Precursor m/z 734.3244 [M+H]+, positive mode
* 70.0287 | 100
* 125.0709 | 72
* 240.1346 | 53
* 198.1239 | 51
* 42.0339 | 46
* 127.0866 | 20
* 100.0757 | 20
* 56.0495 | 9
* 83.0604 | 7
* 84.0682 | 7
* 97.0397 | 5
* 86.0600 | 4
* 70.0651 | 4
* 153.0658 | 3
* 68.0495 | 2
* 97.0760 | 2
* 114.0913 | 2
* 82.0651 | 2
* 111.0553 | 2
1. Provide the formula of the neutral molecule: C40H49Cl2N5O4
2. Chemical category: Stilbenes
3. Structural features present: amide; tertiary amine; urea; benzene ring; piperazine; morpholine; aryl chloride
4. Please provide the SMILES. c1cc(C2(C)N=C(c3ccc(C(C)(C)C)cc3OCC)N(C(=O)N3CCN(CC(=O)N4CCOCC4)CC3)C2(C)c2ccc(Cl)cc2)ccc1Cl
5. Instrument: Orbitrap ID-X, MSn scans merged into one pseudo-MS2
6. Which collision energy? stepped or merged NCE 20/40/45/60
